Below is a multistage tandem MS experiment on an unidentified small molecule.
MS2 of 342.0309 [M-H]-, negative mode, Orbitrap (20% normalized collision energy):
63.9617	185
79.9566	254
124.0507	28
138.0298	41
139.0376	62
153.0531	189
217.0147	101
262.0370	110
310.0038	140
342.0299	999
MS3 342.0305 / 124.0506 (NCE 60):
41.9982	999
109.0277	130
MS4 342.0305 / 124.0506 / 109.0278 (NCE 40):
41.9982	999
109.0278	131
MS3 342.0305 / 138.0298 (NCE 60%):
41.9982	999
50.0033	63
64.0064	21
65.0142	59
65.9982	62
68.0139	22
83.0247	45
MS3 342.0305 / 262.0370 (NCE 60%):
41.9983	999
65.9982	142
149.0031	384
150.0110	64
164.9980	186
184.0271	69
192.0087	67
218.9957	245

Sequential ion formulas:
C13H13ClN3O4S-, minus C8H9ClO2S gives C5H4N3O2-
Formula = C13H14ClN3O4S
Smiles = C(c1cccc(Cl)c1)S(=O)(=O)Nc1cnc(OC)nc1OC
Name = 1-(3-chlorophenyl)-N-(2,4-dimethoxypyrimidin-5-yl)methanesulfonamide
